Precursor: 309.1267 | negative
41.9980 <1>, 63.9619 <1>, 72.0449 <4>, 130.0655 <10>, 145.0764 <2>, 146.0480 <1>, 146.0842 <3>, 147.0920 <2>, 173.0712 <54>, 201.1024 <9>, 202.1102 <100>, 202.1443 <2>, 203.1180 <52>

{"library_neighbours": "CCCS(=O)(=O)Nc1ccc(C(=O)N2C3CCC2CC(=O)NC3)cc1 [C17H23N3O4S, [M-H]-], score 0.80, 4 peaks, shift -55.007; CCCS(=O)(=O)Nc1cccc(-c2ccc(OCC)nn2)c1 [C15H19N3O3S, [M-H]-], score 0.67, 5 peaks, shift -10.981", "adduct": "[M-H]-", "candidate_formulas": "C10H23ClN6OS (-0.9 ppm), C14H24ClFO4 (-2.4 ppm), C15H22N2O3S (-3.7 ppm), C13H21F3N2OS (+4.2 ppm), C11H18N8OS (+5.0 ppm); 19 CHNOPSFCl formulas within 5 ppm", "formula": "C15H22N2O3S", "fragments": "203.1180 C12H15N2O-; 202.1102 C12H14N2O-; 201.1024 C12H13N2O-; 173.0712 C10H9N2O-; 130.0655 C9H8N-", "smiles": "CCC(=O)N1CCCc2cc(NS(=O)(=O)C(C)C)ccc21", "instrument": "Orbitrap ID-X", "collision_energy": "NCE 60"}
